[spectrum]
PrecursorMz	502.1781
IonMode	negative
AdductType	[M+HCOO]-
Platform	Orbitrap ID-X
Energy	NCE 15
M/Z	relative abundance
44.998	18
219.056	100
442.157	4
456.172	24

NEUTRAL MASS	457.1802
FORMULA	C27H24FN3O3
SMILES	COc1cc(=O)n(-c2ccc(F)cc2)nc1C(=O)NCCC(c1ccccc1)c1ccccc1
